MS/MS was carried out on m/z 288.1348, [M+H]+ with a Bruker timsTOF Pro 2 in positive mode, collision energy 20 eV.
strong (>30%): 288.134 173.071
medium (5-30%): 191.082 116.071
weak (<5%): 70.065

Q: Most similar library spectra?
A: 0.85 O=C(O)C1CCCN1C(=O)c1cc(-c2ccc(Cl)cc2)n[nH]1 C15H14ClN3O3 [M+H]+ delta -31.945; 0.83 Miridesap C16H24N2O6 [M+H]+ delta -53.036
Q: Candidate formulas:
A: C10H20F3N3OS (-1.4 ppm), C15H17N3O3 (+1.9 ppm), C13H19F2N3S (+2.6 ppm), C12H24ClF2NS (-3.8 ppm); 28 CHNOPSFCl formulas within 10 ppm
Q: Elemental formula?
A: C15H17N3O3
Q: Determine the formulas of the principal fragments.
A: 173.071 C10H9N2O+; 116.071 C5H10NO2+
Q: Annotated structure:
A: C1CC(C(=O)O)N(C(=O)CCc2nc3ccccc3[nH]2)C1
